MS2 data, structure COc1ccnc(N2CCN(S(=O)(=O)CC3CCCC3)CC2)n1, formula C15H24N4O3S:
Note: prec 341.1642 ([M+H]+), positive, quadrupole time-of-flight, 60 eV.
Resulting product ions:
mz = np.array([126.067,152.083,109.040,70.029,138.067,110.048,164.083,94.040,150.067,95.061,83.061,124.051,136.051,96.045,137.059])
intensity = np.array([100,44,40,19,14,14,11,10,9,7,6,5,4,4,4])
label = ["C5H8N3O+","C7H10N3O+","C5H5N2O+","","C6H8N3O+","C5H6N2O+","C8H10N3O+","C4H4N3+","C7H8N3O+","","C4H7N2+","C5H6N3O+","C6H6N3O+","",""]
